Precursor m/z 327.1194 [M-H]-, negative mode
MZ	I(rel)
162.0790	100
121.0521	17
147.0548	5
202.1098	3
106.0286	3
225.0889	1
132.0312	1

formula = C13H15F3N6O
fragments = 202.1098 C10H12N5-, 162.0790 C7H8N5-
rdbe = 8
name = 4-({1,6-dimethyl-1H-pyrazolo[3,4-d]pyrimidin-4-yl}amino)-1-(2,2,2-trifluoroethyl)pyrrolidin-2-one
smiles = Cc1nc(NC2CC(=O)N(CC(F)(F)F)C2)c2cnn(C)c2n1
instrument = Bruker timsTOF Pro 2
collision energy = 40 eV
ccs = 175.1
